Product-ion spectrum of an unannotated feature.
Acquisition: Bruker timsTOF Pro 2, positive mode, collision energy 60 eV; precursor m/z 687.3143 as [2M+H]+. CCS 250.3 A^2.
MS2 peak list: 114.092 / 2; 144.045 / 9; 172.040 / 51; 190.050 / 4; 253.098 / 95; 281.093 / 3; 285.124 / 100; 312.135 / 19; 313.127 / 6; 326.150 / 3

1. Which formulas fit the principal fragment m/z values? 285.124 C16H17N2O3+, 253.098 C15H13N2O2+, 172.040 C10H6NO2+
2. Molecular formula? C18H21N3O4
3. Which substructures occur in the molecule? amide, methoxy, benzene ring, pyridine, pyrrolidine
4. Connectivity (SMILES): CNC(=O)C1(COC)CCCN1C(=O)c1cc2ccccc2c(=O)[nH]1
